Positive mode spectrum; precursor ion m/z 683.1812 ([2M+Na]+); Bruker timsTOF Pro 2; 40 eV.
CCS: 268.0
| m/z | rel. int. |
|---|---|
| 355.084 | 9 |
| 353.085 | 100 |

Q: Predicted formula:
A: C16H15FN4OS
Q: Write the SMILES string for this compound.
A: N(C(=O)c1nc(C)n(-c2ccc(F)cc2)n1)C(C)c1cccs1
